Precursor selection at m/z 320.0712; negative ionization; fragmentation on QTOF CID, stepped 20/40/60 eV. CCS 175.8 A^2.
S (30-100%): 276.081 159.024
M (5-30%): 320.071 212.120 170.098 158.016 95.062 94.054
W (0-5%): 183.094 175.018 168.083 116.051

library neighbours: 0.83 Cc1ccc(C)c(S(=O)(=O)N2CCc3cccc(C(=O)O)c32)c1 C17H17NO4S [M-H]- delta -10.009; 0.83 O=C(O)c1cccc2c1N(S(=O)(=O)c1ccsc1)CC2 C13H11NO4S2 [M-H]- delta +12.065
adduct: [M-H]-
neutral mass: 321.0783
formula: C14H15N3O4S
fragments: 276.081 C13H14N3O2S-, 158.016 C5H6N2O2S-, 116.051 C8H6N-, 95.062 C5H7N2-, 94.054 C5H6N2-
smiles: Cc1c(S(=O)(=O)N2CCc3cccc(C(=O)O)c32)cnn1C
